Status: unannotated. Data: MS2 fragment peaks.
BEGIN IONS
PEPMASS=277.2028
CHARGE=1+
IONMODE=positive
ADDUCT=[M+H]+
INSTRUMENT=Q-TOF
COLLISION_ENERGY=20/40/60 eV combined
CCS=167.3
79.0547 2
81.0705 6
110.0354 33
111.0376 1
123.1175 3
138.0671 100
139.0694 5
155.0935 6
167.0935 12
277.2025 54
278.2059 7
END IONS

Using [M+H]+, the arithmetic 277.2028 - 1.0073 gives 276.1955 Da for M.
Formula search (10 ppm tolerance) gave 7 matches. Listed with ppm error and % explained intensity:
C15H24N4O +1.9 ppm, 93%
C12H25FN4O2 -2.3 ppm, 5%
C15H32S2 +3.6 ppm, 7%
C13H29N2O2P -4.1 ppm, 5%
C8H21FN10 +7.4 ppm, 5%
Discriminating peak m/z 138.0671: C15H24N4O explains as C6H8N3O+; C15H32S2 has no candidate.
Taking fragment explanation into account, C15H24N4O ranks highest (+1.9 ppm; RDBE 6).
Interpretation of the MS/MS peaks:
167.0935 C7H11N4O+, loss of C8H14
155.0935 C6H11N4O+, loss of C9H14
138.0671 C6H8N3O+, loss of C9H17N
110.0354 C4H4N3O+, loss of C11H21N
81.0705 C6H9+, loss of C9H16N4O
Substructures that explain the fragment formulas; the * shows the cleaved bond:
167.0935 *CN(*)C(=O)c1nn(CC)nc1C
155.0935 *N(*)C(=O)c1nn(CC)nc1C
138.0671 *C(=O)c1nn(CC)nc1C
110.0354 *C(=O)c1nn(*)nc1C
Final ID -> CCn1nc(C)c(C(=O)N2CCCC2C2CCCC2)n1 | C15H24N4O
